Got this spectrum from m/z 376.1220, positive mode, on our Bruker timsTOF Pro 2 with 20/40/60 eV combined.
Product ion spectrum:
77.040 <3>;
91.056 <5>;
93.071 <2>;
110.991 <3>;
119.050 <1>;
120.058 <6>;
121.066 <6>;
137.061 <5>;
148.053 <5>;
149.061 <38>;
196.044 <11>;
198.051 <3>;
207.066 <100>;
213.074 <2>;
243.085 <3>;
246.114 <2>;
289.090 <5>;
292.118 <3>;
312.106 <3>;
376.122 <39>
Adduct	[M+H]+
Diagnostic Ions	77.040 = phenyl
Formula	C19H21NO5S
Rdbe	10
Smiles	Cc1cc(C(=O)N2CCOC(c3ccsc3)C2)cc(C)c1OCC(=O)O
